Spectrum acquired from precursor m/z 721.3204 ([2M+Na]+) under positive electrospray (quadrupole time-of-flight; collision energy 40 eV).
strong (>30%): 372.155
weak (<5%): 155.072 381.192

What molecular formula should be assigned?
C18H19N7O
Substructures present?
pyridine, pyrazole
Elucidated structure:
Cc1cc(C)n(-c2ccc(-c3noc(CCc4cnn(C)c4)n3)cn2)n1
